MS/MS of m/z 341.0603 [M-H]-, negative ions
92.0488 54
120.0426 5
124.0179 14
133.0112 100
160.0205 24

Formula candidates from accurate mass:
C11H13F3N2O7 (+0.3 ppm), C9H16ClFN6O3S (-0.4 ppm), C17H14N2O4S (+0.4 ppm), C7H18ClF2N4O5P (+1.3 ppm), C12H17F3N2O2S2 (-2.3 ppm); 110 CHNOPSFCl formulas within 10 ppm
Proposed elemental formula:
C17H14N2O4S
Label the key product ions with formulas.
92.0488 C6H6N-
The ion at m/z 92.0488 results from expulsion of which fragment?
C11H7NO4S
Substructure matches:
carboxylic acid, amide, benzene ring, furan, thiazole
Output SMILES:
CC(NC(=O)c1cc(C(=O)O)co1)c1nc(-c2ccccc2)cs1
Which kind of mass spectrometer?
Bruker timsTOF Pro 2
Which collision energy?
60 eV
Collision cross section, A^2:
210.0
